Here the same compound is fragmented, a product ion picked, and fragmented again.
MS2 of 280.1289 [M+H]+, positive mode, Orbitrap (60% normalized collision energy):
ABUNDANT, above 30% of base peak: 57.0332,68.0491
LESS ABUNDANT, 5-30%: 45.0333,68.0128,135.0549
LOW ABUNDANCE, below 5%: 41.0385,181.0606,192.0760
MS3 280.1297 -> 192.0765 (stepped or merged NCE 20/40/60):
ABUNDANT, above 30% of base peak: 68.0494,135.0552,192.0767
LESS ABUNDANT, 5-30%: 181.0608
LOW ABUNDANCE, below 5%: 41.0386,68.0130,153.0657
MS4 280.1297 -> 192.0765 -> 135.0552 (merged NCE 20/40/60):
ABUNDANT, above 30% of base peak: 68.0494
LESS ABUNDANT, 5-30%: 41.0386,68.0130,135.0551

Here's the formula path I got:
C13H18N3O4+ -(C4H8O2)-> C9H10N3O2+ -(C2H3NO)-> C7H7N2O+
Neutral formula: C13H17N3O4. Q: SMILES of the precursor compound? O=C(NCC1COCCO1)c1cc(=O)[nH]c(C2CC2)n1.
